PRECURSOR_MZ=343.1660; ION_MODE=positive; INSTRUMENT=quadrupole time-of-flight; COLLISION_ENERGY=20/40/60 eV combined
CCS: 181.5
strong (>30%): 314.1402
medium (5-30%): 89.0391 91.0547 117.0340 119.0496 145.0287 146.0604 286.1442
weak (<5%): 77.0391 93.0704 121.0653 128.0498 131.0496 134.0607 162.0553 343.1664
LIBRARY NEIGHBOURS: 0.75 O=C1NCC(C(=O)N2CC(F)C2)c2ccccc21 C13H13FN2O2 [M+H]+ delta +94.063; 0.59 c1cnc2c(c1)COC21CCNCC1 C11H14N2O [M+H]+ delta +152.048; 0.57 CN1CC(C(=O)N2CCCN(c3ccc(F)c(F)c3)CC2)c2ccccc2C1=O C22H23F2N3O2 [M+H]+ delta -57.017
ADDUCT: [M+H]+
NEUTRAL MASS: 342.1580
CANDIDATE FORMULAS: C19H22N2O4 (+2.2 ppm), C11H26N4O6S (+4.1 ppm), C14H31ClN2OS2 (+6.1 ppm), C13H27ClN2O6 (+8.6 ppm), C9H26N8O2S2 (-9.6 ppm); 56 CHNOPSFCl formulas within 10 ppm
FORMULA: C19H22N2O4
PRECURSOR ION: C19H23N2O4+
SMILES: COC(=O)C1CN(C(=O)C2CNC(=O)c3ccccc32)CC1C1CC1
